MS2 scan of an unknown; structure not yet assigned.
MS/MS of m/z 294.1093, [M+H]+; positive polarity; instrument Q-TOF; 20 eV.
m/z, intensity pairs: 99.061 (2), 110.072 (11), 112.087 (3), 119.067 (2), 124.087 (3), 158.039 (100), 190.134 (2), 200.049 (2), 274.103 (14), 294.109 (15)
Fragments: 274.103 C11H17FN3O2S+, 158.039 C5H8N3OS+, 112.087 C5H10N3+
Neutral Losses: FH (hydrogen fluoride) to 274.103
Formula: C11H17F2N3O2S
Rdbe: 4
Smiles: CN(c1ccn(C)n1)S(=O)(=O)CC1C(C)(C)C1(F)F
